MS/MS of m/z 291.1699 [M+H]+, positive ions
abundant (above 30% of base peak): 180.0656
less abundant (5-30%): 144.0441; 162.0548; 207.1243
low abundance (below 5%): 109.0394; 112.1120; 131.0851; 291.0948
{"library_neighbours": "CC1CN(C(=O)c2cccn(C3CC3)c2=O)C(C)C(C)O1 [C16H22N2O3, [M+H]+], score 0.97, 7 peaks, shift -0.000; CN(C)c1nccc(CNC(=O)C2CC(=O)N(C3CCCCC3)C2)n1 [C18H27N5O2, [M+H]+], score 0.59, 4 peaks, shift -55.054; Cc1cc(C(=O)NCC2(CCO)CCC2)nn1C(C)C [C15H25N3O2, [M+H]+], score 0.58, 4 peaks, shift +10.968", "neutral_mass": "290.1630", "candidate_formulas": "C16H22N2O3 (-1.4 ppm), C11H23ClN6O (+1.5 ppm), C11H22F4N2O2 (+3.0 ppm); 8 CHNOPSFCl formulas within 5 ppm", "formula": "C16H22N2O3", "fragments": "144.0441 C9H6NO+", "smiles": "C1CCC(CCC(=O)O)CN1C(=O)CCc1cccnc1", "instrument": "Orbitrap ID-X", "collision_energy": "NCE 30"}
